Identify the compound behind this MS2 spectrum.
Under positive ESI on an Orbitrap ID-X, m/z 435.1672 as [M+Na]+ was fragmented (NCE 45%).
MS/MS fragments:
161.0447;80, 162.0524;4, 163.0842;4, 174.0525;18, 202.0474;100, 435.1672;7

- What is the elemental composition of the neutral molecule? C18H28N4O5S
- Structure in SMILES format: Cc1cc(=O)c(OCC(=O)N2CCCN(S(=O)(=O)N3CCCC3)CC2)cn1C
